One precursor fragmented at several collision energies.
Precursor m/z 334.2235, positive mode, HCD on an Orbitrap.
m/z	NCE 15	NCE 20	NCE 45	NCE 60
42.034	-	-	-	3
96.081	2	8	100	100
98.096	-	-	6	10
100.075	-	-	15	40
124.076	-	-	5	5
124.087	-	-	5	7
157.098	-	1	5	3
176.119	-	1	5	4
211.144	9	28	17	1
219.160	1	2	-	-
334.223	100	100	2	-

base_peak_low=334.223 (C17H28N5O2+); base_peak_high=96.081 (C6H10N+)
- By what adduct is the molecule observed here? [M+H]+
- Give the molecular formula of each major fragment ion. 211.144 C11H19N2O2+; 100.075 C5H10NO+; 98.096 C6H12N+; 96.081 C6H10N+
- What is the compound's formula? C17H27N5O2
- SMILES: Cc1cc(N(C)C2CCN(CC(=O)N3CCOCC3)CC2)ncn1
